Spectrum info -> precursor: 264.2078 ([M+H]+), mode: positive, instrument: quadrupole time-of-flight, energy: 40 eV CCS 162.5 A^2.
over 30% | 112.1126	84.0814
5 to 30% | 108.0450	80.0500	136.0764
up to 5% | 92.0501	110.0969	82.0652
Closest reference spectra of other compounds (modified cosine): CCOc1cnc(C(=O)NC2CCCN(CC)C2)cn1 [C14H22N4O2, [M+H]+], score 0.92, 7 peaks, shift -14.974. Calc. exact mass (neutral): 263.1998. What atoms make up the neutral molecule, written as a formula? C15H25N3O. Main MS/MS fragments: 136.0764 C8H10NO+; 112.1126 C7H14N+; 110.0969 C7H12N+; 108.0450 C6H6NO+; 92.0501 C6H6N+; 84.0814 C5H10N+; 80.0500 C5H6N+. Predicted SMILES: CCOc1ncccc1CNC1CCCN(CC)C1.
